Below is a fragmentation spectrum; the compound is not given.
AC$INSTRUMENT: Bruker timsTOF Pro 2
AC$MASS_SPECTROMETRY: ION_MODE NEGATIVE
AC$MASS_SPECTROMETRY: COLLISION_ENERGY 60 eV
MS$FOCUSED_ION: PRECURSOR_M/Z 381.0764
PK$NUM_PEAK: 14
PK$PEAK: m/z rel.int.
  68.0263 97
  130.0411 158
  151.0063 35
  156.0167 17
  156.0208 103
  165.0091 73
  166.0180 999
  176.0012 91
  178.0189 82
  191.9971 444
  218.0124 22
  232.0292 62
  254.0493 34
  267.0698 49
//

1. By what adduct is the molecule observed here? [M-H]-
2. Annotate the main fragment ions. 178.0189 C8H5ClN3-, 176.0012 C8H3ClN3-, 68.0263 C2H2N3-
3. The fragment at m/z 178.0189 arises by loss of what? C11H9NO3
4. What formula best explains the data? C19H15ClN4O3
5. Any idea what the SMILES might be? n1cncn1-c1ccc(Cl)cc1NC(=O)C1(C)Cc2ccccc2C(=O)O1
